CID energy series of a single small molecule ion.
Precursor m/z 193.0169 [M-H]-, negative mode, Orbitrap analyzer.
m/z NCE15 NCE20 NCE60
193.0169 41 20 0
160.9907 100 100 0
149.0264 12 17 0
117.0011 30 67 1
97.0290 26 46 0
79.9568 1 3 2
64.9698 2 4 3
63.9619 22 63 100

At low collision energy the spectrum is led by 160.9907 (C5H5O4S-); at high energy, 63.9619 (O2S-) takes over.
{"formula": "C6H10O5S", "smiles": "COC1(C(=O)O)CCS(=O)(=O)C1"}
